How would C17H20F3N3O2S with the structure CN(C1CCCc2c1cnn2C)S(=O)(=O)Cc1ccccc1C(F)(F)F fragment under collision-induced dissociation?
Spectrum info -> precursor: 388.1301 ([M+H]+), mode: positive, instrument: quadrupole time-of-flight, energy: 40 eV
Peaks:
strong (>30%): 135.092 136.090 137.097 150.104 159.042 [C8H6F3+]
medium (5-30%): 122.075 133.077 164.119
Ion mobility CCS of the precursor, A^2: 182.4
